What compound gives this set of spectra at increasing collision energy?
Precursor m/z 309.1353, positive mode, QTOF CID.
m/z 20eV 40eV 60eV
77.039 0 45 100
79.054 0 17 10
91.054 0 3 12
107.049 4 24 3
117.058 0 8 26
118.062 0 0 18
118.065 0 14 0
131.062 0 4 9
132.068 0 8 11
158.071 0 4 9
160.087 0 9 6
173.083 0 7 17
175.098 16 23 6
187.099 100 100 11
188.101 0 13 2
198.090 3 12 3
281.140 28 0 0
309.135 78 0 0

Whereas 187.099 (C10H11N4+) is the most intense fragment under gentle conditions, 77.039 (C6H5+) prevails under harsh ones.
Question: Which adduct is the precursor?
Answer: [M+H]+
Question: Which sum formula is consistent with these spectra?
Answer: C17H16N4O2
Question: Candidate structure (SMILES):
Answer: Cn1cnnc1-c1ccccc1NC(=O)COc1ccccc1
